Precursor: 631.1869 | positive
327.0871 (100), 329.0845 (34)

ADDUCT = [2M+Na]+
FORMULA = C16H17ClN2O2
PRECURSOR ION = C32H34Cl2N4NaO4+
FRAGMENTS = 327.0871 C16H17ClN2NaO2+
INSTRUMENT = Bruker timsTOF Pro 2
COLLISION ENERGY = 20/40/60 eV combined
CCS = 235.6
